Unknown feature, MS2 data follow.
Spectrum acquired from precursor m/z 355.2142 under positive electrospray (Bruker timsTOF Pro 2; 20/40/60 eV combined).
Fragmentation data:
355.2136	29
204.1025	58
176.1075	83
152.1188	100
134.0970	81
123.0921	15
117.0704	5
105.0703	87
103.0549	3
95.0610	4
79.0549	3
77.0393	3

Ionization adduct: [M+H]+. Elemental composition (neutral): C20H26N4O2. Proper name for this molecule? N-{2-[3-(1-methyl-1H-imidazol-2-yl)pyrrolidin-1-yl]-2-oxoethyl}-N-(2-phenylethyl)acetamide. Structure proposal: CC(=O)N(CCc1ccccc1)CC(=O)N1CCC(c2nccn2C)C1.
